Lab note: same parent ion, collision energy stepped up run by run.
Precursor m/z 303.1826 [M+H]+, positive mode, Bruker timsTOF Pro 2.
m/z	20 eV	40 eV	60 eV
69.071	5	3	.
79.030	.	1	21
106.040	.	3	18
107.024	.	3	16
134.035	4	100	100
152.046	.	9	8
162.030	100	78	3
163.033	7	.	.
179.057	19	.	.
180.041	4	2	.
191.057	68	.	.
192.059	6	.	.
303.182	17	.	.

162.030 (C7H4N3O2+) dominates at low energy and 134.035 (C6H4N3O+) at high energy.
Fragmentation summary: 191.057 C8H7N4O2+; 179.057 C7H7N4O2+; 162.030 C7H4N3O2+; 134.035 C6H4N3O+; 106.040 C5H4N3+. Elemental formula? C16H22N4O2. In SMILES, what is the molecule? CC(C)C1CN(C(=O)c2ccc3[nH]c(=O)[nH]c3n2)C1C(C)C. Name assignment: 5-[2,3-bis(propan-2-yl)azetidine-1-carbonyl]-1H,2H,3H-imidazo[4,5-b]pyridin-2-one.
